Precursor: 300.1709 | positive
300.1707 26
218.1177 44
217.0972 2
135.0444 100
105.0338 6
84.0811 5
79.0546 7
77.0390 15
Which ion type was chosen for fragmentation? [M+H]+
Formula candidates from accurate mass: C17H21N3O2 (+0.8 ppm), C16H26ClNO2 (-5.3 ppm), C15H20F3N3 (+9.0 ppm); 23 CHNOPSFCl formulas within 10 ppm
What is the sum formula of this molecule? C17H21N3O2
Write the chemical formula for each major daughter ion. 218.1177 C13H16NO2+; 135.0444 C8H7O2+; 105.0338 C7H5O+; 79.0546 C6H7+; 77.0390 C6H5+
Which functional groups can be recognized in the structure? tertiary amine; benzene ring; piperidine; pyrazole
Report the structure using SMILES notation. Cc1cnn(C2CCCN(Cc3cccc4c3OCO4)C2)c1
Instrument: Bruker timsTOF Pro 2
CE: 20/40/60 eV combined
Collision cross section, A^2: 170.0
